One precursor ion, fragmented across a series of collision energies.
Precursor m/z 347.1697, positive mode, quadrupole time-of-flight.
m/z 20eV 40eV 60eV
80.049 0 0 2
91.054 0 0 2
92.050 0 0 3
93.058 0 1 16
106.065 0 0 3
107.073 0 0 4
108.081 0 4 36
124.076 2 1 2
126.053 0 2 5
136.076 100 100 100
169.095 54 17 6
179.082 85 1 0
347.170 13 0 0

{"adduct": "[M+H]+", "formula": "C15H21F3N4O2", "smiles": "Cc1cc(C)c(CNC(=O)N2CCN(CC(F)(F)F)CC2)c(=O)[nH]1"}
